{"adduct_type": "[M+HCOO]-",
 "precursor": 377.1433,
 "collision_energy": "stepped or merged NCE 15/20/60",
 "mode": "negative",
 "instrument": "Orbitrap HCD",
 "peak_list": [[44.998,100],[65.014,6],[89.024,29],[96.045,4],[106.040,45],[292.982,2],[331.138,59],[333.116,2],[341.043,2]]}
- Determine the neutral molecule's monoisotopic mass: 332.1449
- Which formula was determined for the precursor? C18H19F2N4O3-
- Write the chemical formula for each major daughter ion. 331.138 C17H17F2N4O-, 106.040 C5H4N3-, 65.014 C3HN2-
- m/z 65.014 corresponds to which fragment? C3HN2-
- Which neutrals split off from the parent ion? CH2O2 (formic acid from the adduct) to 331.138
- So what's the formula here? C17H18F2N4O
- Unsaturation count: 10
- functional_groups: amide, secondary amine, benzene ring, piperidine, pyrazole, aryl fluoride
- Structural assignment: O=C(C1NCc2[nH]ncc21)N1CCC(c2cccc(F)c2F)CC1
